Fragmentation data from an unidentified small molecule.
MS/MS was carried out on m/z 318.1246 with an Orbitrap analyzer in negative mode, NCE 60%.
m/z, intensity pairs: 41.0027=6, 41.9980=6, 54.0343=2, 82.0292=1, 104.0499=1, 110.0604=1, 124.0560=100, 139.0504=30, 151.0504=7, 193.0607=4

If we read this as [M-H]-, the neutral should be 318.1246 + 1.0073 = 319.1319 Da.
21 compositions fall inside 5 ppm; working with C16H18FN3O3 (-4.2 ppm; RDBE 9).
Fragments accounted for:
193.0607 C9H9N2O3-, loss of C7H8FN
151.0504 C7H7N2O2-, loss of C9H10FNO
139.0504 C6H7N2O2-, loss of C10H10FNO
124.0560 C7H7FN-, loss of C9H10N2O3
41.9980 CNO-, loss of C15H17FN2O2; cyanate
41.0027 C2HO-, loss of C14H16FN3O2
Fragments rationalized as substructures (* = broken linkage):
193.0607 *C(=O)CCc1c(C)[nH]c(=O)n(C)c1=O
151.0504 *Cc1c(C)[nH]c(=O)n(C)c1=O
139.0504 *c1c(C)[nH]c(=O)n(C)c1=O
124.0560 *Nc1ccc(C)c(F)c1
Candidate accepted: c1(NC(=O)CCc2c(C)[nH]c(=O)n(C)c2=O)ccc(C)c(F)c1, C16H18FN3O3.
